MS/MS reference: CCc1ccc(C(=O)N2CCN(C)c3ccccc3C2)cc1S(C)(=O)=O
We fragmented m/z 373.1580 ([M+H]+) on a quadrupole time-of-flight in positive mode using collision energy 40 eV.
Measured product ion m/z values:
Abundant (>30%): 146.097 [C10H12N+]	211.044 [C10H11O3S+]	254.085 [C12H16NO3S+]. Less abundant (5-30%): 131.073 [C9H9N+]	162.115 [C10H14N2+]	175.100 [C11H13NO+]. Low abundance (<5%): 103.054 [C8H7+]	121.087	130.066 [C9H8N+]	147.094	174.092 [C11H12NO+]	256.082.
Collision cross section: 187.1
